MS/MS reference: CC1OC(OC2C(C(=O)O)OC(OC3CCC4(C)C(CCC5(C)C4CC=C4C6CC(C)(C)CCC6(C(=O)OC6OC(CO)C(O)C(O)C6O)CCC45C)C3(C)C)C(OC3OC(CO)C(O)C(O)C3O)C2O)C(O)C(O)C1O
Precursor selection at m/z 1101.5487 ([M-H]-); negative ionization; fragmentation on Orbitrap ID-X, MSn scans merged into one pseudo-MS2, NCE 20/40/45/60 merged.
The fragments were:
41.003 | 34 C2HO-
43.019 | 6 C2H3O-
44.998 | 17 CHO2-
53.003 | 6 C3HO-
55.019 | 21 C3H3O-
57.034 | 23 C3H5O-
68.998 | 6 C3HO2-
71.014 | 42 C3H3O2-
75.008 | 11 C2H3O3-
83.014 | 4 C4H3O2-
84.022 | 9 C4H4O2-
85.029 | 100 C4H5O2-
95.014 | 12 C5H3O2-
99.009 | 28 C4H3O3-
101.024 | 9 C4H5O3-
113.024 | 58 C5H5O3-
